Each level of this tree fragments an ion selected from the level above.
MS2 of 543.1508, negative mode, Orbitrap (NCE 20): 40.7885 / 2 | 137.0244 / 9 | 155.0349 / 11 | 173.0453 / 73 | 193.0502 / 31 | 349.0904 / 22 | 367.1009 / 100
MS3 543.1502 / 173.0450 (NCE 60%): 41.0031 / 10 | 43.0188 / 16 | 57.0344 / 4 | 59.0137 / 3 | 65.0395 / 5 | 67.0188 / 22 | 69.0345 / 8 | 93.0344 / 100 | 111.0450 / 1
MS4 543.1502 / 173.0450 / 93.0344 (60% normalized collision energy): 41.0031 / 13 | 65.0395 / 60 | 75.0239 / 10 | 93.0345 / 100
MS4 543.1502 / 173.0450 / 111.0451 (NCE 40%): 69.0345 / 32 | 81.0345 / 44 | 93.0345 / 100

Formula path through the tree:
C27H27O12-, minus C20H18O7 gives C7H9O5-, minus CH4O4 gives C6H5O-
C27H27O12-, minus C20H18O7 gives C7H9O5-, minus CH2O3 gives C6H7O2-
Question: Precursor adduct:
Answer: [M-H]-
Question: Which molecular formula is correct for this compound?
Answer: C27H28O12
Question: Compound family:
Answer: Organooxygen compounds / Alcohols and polyols
Question: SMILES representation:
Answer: COc1cc(C=CC(=O)OC2CC(O)(C(=O)O)CC(O)C2OC(=O)C=Cc2ccc(O)c(OC)c2)ccc1O
Question: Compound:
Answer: 4,5-Diferuloylquinic acid
Question: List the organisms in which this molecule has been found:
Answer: Artemisia annua
